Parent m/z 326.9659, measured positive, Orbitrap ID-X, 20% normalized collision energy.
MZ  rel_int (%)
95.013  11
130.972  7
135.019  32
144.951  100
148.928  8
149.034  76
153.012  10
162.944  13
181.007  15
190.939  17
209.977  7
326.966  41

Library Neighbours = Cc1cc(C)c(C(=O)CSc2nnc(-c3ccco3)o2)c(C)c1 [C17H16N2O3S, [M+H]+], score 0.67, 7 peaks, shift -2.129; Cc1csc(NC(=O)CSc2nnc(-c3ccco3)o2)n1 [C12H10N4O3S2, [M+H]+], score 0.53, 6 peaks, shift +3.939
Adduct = [M+H]+
Candidate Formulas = C12H7ClN2O3S2 (-0.1 ppm), C15H3ClF4S (+1.9 ppm), C10H3FN4O4S2 (+2.0 ppm); 42 CHNOPSFCl formulas within 5 ppm
Formula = C12H7ClN2O3S2
Smiles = O=C(CSc1nnc(-c2ccco2)o1)c1ccc(Cl)s1
Name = 1-(5-chloro-2-thienyl)-2-{[5-(2-furyl)-1,3,4-oxadiazol-2-yl]sulfanyl}ethanone
